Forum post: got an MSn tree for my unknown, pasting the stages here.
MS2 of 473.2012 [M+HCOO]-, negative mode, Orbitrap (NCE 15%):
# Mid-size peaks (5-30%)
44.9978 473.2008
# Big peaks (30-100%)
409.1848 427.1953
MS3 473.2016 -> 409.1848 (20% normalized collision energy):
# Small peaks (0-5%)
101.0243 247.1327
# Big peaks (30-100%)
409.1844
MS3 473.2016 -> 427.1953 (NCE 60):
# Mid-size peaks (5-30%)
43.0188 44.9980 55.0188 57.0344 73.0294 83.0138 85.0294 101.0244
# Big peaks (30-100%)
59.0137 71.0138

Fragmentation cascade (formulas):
C22H33O11- -(CH4O3)-> C21H29O8-
C22H33O11- -(CH2O2)-> C21H31O9-
1. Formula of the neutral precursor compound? C21H32O9
2. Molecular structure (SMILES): C=C1C(=O)OC2CC(C)=C(C(C)CCCOC3OC(CO)C(O)C(O)C3O)C(O)C12
